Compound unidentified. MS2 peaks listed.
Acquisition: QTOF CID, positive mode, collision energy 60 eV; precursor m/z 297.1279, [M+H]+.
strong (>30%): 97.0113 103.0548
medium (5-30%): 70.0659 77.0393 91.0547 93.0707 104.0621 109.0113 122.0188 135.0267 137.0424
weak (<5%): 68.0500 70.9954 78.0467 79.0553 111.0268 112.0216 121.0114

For [M+H]+ the neutral molecule weighs 297.1279 - 1.0073 = 296.1206.
Filtering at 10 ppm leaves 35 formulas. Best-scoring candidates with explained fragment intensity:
C14H20N2O3S +3.9 ppm, 83%
C12H17FN6S -4.5 ppm, 83%
C19H20OS -9.7 ppm, 82%
Same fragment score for C14H20N2O3S and C12H17FN6S; reported formula C14H20N2O3S (error +3.9 ppm, RDBE 6).
Annotated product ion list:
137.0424 C8H9S+, loss of C6H12N2O3
135.0267 C8H7S+, loss of C6H14N2O3
122.0188 C7H6S+, loss of C7H15N2O3
97.0113 C5H5S+, loss of C9H16N2O3
70.0659 C4H8N+, loss of C10H13NO3S; pyrrolinium (proline/pyrrolidine immonium)
Substructures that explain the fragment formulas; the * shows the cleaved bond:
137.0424 *CCCC(*)c1cccs1
135.0267 *CCCC(*)c1cccs1
122.0188 *CCC(*)c1cccs1
97.0113 *C(*)c1cccs1
Confirmed: COC1COCC1NC(=O)N1CCCC1c1cccs1 (C14H20N2O3S).
